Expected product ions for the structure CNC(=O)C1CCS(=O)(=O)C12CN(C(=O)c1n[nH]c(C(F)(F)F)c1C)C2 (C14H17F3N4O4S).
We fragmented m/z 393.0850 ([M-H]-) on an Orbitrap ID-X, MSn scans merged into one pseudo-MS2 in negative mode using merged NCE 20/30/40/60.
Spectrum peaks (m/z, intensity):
{"peaks": [[41.9984, 491, "CNO-"], [62.0035, 654, "C4N-"], [79.0301, 438, "C4H3N2-"], [109.0208, 414, "C5H2FN2-"], [149.0332, 763, "C5H4F3N2-"], [192.0390, 555, "C6H5F3N3O-"], [204.0389, 1000, "C7H5F3N3O-"], [329.1227, 960, "C14H16F3N4O2-"]]}
